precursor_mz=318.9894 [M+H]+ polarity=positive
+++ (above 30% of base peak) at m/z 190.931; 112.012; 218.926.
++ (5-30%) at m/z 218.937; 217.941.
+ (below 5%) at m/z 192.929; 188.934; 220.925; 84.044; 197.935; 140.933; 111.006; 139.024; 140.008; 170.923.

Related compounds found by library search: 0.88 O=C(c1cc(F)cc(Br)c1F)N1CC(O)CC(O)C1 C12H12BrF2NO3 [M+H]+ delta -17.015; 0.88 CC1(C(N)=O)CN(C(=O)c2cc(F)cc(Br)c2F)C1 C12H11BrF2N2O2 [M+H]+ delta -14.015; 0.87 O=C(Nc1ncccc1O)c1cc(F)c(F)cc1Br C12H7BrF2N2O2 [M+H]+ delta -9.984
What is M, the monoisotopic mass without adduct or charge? 317.9815
Formula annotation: C11H9BrF2N2O2
Top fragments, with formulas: 218.926 C7H2BrF2O+; 190.931 C6H2BrF2+; 112.012 C6H2F2+
Predicted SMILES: O=C(NC1CCNC1=O)c1cc(F)cc(Br)c1F
MS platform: Bruker timsTOF Pro 2
Energy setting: 60 eV
Collision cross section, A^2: 157.7
